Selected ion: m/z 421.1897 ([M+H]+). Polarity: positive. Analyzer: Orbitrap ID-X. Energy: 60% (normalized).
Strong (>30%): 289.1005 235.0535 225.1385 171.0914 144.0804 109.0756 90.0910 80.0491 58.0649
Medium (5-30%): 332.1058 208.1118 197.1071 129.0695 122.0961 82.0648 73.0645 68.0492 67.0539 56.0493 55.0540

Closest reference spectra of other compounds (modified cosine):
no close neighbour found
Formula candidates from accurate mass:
C13H22F6N8O (+0.8 ppm), C20H28N4O4S (-1.7 ppm), C25H28ClF3 (-1.8 ppm), C17H29FN4O5S (-4.4 ppm); 75 CHNOPSFCl formulas within 5 ppm
Empirical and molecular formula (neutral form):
C20H28N4O4S
Precursor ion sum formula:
C20H29N4O4S+
Top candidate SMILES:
COCCCNC(=O)NC1CCN(C2=NS(=O)(=O)C(c3ccccc3)=C2C)CC1
Can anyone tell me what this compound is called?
1-(3-METHOXYPROPYL)-3-[1-(4-METHYL-1,1-DIOXIDO-5-PHENYL-3-ISOTHIAZOLYL)-4-PIPERIDINYL]UREA
